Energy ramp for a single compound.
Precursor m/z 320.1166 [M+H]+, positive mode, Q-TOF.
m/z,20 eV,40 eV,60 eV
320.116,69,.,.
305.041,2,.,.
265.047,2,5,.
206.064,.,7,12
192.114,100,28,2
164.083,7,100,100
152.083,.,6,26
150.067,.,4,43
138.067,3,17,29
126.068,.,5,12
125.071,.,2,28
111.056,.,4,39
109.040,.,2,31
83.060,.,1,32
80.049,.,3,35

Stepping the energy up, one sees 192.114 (C10H14N3O+) lose its lead to 164.083 (C8H10N3O+).
FORMULA	C16H18ClN3O2
NAME	3-[3-(2-chlorophenoxy)piperidin-1-yl]-1-methyl-1,2-dihydropyrazin-2-one
SMILES	Cn1ccnc(N2CCCC(Oc3ccccc3Cl)C2)c1=O
